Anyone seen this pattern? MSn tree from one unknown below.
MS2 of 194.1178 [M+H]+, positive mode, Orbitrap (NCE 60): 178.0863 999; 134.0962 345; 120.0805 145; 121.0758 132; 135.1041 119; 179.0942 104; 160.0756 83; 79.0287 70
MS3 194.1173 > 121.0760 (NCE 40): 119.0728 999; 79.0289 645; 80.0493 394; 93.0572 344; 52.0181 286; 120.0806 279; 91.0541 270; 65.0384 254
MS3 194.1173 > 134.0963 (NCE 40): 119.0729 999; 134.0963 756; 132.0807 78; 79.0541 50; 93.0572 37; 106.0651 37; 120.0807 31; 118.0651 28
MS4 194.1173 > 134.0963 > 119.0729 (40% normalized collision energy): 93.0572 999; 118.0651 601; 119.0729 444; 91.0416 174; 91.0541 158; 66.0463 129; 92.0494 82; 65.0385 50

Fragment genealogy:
C11H16NO2+ -(C2H4O2)-> C9H12N+ -(CH3)-> C8H9N+
Formula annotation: C11H15NO2
Inferred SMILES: CCc1nc(C(C)C)ccc1C(=O)O
